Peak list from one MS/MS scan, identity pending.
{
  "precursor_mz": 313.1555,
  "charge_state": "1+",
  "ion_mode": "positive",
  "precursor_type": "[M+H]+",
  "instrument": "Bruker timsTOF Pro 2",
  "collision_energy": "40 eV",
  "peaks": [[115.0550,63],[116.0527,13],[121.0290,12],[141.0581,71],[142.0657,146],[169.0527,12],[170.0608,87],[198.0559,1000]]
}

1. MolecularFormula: C18H20N2O3
2. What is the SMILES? CCOC1CCN(C(=O)c2ccc(Oc3cccnc3)cc2)C1
